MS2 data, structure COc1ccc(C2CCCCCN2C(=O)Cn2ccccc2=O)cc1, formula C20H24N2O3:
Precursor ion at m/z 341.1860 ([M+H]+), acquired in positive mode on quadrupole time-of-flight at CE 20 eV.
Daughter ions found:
[108.045, 5] = C6H6NO+
[136.040, 100] = C7H6NO2+
[206.154, 6] = C13H20NO+
